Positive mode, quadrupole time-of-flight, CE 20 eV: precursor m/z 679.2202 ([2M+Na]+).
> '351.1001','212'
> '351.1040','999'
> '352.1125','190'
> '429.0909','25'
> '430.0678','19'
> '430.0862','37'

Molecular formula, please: C14H15F3N4O2. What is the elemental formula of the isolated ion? C28H30F6N8NaO4+.
